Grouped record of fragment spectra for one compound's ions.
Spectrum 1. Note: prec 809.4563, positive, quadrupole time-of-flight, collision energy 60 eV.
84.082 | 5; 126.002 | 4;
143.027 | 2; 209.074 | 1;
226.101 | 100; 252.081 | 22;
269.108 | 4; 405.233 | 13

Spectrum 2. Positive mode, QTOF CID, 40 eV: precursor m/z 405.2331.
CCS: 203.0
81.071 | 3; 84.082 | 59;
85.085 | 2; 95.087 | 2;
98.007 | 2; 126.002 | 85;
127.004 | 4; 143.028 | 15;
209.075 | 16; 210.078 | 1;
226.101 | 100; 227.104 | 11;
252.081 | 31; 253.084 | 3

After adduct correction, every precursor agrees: 404.2245 from 809.4563 as [2M+H]+; 404.2258 from 405.2331 as [M+H]+.
1. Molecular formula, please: C21H32N4O2S
2. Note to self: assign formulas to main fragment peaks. from the [M+H]+ precursor, 226.101 C10H16N3OS+; 209.075 C10H13N2OS+; 143.028 C5H7N2OS+; 126.002 C5H4NOS+; 84.082 C5H10N+
3. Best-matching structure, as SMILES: N(C(=O)c1scnc1C)C1CCN(C(=O)NC2CCC3CCCCC3C2)CC1
